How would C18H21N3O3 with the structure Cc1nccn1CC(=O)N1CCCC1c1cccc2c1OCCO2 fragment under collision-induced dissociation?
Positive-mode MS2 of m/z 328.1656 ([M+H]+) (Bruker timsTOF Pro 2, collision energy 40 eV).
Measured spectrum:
70.066/344
83.061/180
95.062/87
96.069/87
123.055/175
149.060/999
189.091/333
218.118/97
246.113/517
272.140/565
328.166/650
Ion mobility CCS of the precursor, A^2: 178.7
